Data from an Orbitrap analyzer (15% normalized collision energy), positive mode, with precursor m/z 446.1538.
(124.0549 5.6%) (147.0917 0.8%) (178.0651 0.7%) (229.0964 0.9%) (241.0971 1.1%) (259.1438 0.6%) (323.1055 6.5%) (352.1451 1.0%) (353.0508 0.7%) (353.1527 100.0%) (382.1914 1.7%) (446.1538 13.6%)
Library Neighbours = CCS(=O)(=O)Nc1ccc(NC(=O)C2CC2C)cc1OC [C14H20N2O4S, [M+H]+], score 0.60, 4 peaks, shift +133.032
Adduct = [M+H]+
Candidate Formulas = C14H28N3O11P (+0.8 ppm), C16H25FN7O3PS (+0.9 ppm), C22H24FN3O4S (-1.4 ppm), C30H20FNO2 (-2.9 ppm), C17H27F4N3O2S2 (-3.5 ppm); 114 CHNOPSFCl formulas within 5 ppm
Formula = C22H24FN3O4S
Fragments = 323.1055 C15H19N2O4S+
Rdbe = 12
Smiles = CCS(=O)(=O)N1CCCc2cc(NC(=O)C3CC(=O)N(c4ccc(F)cc4)C3)ccc21
